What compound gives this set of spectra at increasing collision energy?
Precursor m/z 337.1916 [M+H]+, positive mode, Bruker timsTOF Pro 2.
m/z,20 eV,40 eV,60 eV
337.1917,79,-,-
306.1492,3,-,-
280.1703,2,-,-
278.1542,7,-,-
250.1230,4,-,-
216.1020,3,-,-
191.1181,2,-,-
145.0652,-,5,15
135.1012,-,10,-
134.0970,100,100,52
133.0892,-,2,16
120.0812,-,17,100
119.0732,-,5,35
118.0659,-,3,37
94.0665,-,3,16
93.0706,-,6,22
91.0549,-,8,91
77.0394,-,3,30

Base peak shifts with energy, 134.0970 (C9H12N+) first, then 120.0812 (C8H10N+) at the top of the ramp.
Major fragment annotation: 145.0652 C10H9O+; 134.0970 C9H12N+; 133.0892 C9H11N+; 120.0812 C8H10N+; 119.0732 C8H9N+; 118.0659 C8H8N+; 93.0706 C7H9+; 91.0549 C7H7+. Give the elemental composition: C21H24N2O2. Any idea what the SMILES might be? CC(C(=O)N(C)Cc1cccc(N(C)C)c1)c1cc2ccccc2o1.
